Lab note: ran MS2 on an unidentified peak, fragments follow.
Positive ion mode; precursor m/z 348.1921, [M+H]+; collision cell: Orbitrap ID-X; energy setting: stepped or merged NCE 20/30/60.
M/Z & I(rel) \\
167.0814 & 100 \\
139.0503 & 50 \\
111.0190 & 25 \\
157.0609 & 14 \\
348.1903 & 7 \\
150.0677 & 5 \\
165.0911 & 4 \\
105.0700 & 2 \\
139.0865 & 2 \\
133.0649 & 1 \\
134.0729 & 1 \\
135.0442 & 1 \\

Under [M+H]+, neutral M equals 348.1921 - 1.0073 = 347.1848 Da.
20 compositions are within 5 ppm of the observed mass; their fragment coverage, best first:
C18H25N3O4 +0.9 ppm, 100%
C12H26N7O3P +3.9 ppm, 100%
C15H26FN3O5 -2.4 ppm, 99%
C11H25N9O2S -1.1 ppm, 93%
Tied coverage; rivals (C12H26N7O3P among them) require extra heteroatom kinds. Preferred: C18H25N3O4, +0.9 ppm, RDBE 8.
Sub-formulas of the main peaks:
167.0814 C8H11N2O2+, loss of C10H15NO2
165.0911 C10H13O2+, loss of C8H13N3O2
150.0677 C9H10O2+, loss of C9H16N3O2
139.0503 C6H7N2O2+, loss of C12H19NO2
Which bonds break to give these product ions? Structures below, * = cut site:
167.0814 *C(=O)c1cn(CC)nc1OCC
165.0911 *CCc1ccc(OC)c(OC)c1
150.0677 *Cc1ccc(OC)c(OC)c1
Structure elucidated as C(C)n1cc(C(=O)NCCc2ccc(OC)c(OC)c2)c(OCC)n1; its formula is C18H25N3O4.
